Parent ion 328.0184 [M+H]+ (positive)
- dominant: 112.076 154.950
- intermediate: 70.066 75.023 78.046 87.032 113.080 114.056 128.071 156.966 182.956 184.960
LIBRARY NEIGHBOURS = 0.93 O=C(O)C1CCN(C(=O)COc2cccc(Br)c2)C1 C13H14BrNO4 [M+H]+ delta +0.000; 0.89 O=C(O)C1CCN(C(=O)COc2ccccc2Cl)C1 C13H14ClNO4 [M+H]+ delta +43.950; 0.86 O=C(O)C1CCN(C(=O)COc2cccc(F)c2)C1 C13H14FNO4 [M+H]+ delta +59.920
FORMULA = C13H14BrNO4
FRAGMENTS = 154.950 C6H4Br+; 128.071 C6H10NO2+; 114.056 C5H8NO2+; 112.076 C6H10NO+; 78.046 C6H6+
SMILES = O=C(O)C1CCN(C(=O)COc2ccc(Br)cc2)C1
NAME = 1-[2-(4-bromophenoxy)acetyl]pyrrolidine-3-carboxylic acid
INSTRUMENT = Bruker timsTOF Pro 2
COLLISION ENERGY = 60 eV
CCS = 169.7
